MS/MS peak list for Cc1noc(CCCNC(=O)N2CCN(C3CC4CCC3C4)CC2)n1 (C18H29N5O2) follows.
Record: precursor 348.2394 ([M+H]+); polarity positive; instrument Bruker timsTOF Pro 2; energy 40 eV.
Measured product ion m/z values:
87.092 -- 0.17
95.086 -- 0.29
113.071 -- 0.03
168.077 -- 0.04
179.155 -- 0.06
181.171 -- 1.00
207.150 -- 0.25
CCS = 177.9
